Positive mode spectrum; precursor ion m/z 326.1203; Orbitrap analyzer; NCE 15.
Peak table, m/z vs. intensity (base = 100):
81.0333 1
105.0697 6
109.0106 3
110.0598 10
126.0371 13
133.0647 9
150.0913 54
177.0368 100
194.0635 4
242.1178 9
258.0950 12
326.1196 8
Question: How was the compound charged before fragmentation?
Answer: [M+H]+
Question: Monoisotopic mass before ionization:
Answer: 325.1136
Question: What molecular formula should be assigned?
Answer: C19H19NO2S
Question: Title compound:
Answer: N-[2-(furan-2-yl)-2-(thiophen-2-yl)ethyl]-3-phenylpropanamide
Question: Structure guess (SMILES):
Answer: c1ccccc1CCC(=O)NCC(c1ccco1)c1cccs1
